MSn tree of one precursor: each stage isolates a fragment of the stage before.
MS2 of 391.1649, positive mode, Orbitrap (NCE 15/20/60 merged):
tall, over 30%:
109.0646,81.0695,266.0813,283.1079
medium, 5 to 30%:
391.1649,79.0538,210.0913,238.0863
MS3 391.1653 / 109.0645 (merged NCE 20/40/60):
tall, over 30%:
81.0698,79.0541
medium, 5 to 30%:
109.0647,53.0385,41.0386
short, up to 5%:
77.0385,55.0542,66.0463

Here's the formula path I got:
C23H23N2O4+, minus C16H14N2O3 gives C7H9O+
- Which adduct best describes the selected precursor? [M+H]+
- Composition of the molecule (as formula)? C23H22N2O4
- Identify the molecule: 10-ETHYL-N-[1-(2-FURYL)-2-PROPANYL]-11-OXO-10,11-DIHYDRODIBENZO[B,F][1,4]OXAZEPINE-8-CARBOXAMIDE
- Proposed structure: CCN1C(=O)c2ccccc2Oc2ccc(C(=O)NC(C)Cc3ccco3)cc21
